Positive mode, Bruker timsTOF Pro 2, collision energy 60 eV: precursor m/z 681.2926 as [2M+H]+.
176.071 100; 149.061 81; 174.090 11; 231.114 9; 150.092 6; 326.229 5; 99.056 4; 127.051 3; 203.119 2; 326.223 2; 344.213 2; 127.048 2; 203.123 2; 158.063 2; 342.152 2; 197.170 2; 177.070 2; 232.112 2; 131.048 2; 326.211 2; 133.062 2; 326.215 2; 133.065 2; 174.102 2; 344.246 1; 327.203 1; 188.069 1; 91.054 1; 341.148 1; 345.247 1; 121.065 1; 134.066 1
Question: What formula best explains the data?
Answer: C19H20N2O4
Question: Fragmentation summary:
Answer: 176.071 C10H10NO2+, 174.090 C11H12NO+, 149.061 C9H9O2+
Question: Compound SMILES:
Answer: O=C(NCc1ccc2c(c1)OCCO2)N1CCc2ccc(O)cc2C1
